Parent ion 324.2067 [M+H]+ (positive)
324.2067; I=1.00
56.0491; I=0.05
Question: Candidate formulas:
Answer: C20H25N3O (-1.0 ppm), C13H22FN9 (+3.7 ppm), C17H26FN3O2 (-4.6 ppm); 7 CHNOPSFCl formulas within 5 ppm
Question: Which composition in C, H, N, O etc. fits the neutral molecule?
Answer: C20H25N3O
Question: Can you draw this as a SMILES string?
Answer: O=C(CC1CCCC1)N1CC(n2c(C3CC3)nc3ccccc32)C1
Question: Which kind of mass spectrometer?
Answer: Orbitrap ID-X
Question: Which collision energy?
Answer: NCE 20
